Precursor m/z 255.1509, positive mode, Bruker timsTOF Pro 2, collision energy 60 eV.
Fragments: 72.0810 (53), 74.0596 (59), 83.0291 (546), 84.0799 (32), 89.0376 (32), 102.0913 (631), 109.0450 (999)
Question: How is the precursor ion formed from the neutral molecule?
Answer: [M+H]+
Question: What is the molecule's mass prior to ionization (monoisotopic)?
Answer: 254.1431
Question: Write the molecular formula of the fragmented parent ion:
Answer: C13H20FN2O2+
Question: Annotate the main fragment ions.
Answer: 109.0450 C7H6F+, 102.0913 C5H12NO+, 74.0596 C3H8NO+
Question: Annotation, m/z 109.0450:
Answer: C7H6F+
Question: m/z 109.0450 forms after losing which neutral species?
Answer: C6H14N2O2
Question: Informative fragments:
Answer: 109.0450 = fluorobenzyl
Question: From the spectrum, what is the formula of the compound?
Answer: C13H19FN2O2
Question: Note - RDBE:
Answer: 5
Question: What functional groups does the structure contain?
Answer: amide, alcohol, tertiary amine, benzene ring, aryl fluoride
Question: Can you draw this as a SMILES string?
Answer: Fc1ccc(CNC(=O)CN(CC)CCO)cc1
